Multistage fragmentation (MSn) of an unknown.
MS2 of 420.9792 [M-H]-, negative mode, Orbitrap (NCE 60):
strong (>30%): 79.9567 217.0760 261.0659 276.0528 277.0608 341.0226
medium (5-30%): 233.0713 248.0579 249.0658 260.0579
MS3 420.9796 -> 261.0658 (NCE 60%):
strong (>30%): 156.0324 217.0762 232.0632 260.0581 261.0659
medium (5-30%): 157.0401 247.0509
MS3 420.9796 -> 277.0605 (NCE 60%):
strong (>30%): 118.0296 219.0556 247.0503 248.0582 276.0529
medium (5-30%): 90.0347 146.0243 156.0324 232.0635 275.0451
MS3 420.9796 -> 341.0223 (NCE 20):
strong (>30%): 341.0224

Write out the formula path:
C16H9N2O8S2- -(O6S2)-> C16H9N2O2-
C16H9N2O8S2- -(O3S)-> C16H9N2O5S-
What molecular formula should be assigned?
C16H10N2O8S2
Connectivity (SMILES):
O=C1C(c2[nH]c3ccc(S(=O)(=O)O)cc3c2O)=Nc2ccc(S(=O)(=O)O)cc21
Title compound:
Indigotindisulfonic acid
